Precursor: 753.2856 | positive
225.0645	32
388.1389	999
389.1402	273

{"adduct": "[2M+Na]+", "formula": "C19H19N5O3", "smiles": "Cc1cnn(Cc2cc(C(=O)Nc3ccccc3N3CCCC3=O)no2)c1", "instrument": "Bruker timsTOF Pro 2", "collision_energy": "stepped 20/40/60 eV", "ccs": "262.6"}
